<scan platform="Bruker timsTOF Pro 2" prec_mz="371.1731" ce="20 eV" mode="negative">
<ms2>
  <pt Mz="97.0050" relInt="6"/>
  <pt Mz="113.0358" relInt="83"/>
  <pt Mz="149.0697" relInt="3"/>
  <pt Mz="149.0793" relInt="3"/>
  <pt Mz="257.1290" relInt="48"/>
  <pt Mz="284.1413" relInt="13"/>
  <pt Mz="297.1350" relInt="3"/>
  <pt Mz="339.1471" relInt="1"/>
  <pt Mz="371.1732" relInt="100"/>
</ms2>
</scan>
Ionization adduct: [M-H]-. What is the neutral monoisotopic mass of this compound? 372.1798. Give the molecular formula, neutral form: C19H24N4O4. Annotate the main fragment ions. 284.1413 C16H18N3O2-, 257.1290 C15H17N2O2-, 113.0358 C4H5N2O2-, 97.0050 C3HN2O2-. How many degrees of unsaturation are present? 10. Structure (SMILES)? COCc1nc(C2CCCCCN2C(=O)c2cccc(NC(C)=O)c2)no1. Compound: N-(3-{2-[5-(methoxymethyl)-1,2,4-oxadiazol-3-yl]azepane-1-carbonyl}phenyl)acetamide.
